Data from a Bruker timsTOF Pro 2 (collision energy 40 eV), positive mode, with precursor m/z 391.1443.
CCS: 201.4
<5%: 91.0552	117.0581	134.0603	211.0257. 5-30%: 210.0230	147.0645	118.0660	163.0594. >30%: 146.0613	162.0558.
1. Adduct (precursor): [M+H]+
2. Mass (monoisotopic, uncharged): 390.1362
3. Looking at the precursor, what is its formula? C18H23N4O4S+
4. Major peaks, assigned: 210.0230 C9H8NO3S+; 146.0613 C9H8NO+; 118.0660 C8H8N+; 91.0552 C7H7+
5. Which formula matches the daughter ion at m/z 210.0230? C9H8NO3S+
6. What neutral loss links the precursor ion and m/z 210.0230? C9H15N3O
7. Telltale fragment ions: 91.0552 = benzyl/tropylium
8. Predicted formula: C18H22N4O4S
9. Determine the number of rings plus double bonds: 10
10. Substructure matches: lactam; sulfonamide; benzene ring
11. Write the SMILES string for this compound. CN1C(=O)Cc2cc(S(=O)(=O)Nc3nnc(CC4CCCCC4)o3)ccc21
